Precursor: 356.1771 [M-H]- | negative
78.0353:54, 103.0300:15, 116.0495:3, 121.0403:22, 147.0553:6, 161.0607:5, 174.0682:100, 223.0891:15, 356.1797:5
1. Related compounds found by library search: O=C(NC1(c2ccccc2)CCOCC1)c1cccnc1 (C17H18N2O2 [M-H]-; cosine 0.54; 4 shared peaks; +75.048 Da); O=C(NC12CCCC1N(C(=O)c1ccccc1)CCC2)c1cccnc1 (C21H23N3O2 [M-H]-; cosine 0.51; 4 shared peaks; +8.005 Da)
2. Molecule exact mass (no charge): 357.1841
3. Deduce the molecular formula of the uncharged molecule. C23H23N3O
4. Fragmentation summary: 223.0891 C14H11N2O-, 174.0682 C9H8N3O-, 121.0403 C6H5N2O-, 103.0300 C6H3N2-, 78.0353 C5H4N-
5. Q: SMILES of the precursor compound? O=C(NC1CN(Cc2ccccc2)CC1c1ccccc1)c1cccnc1
6. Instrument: Bruker timsTOF Pro 2
7. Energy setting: 40 eV
8. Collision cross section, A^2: 196.3
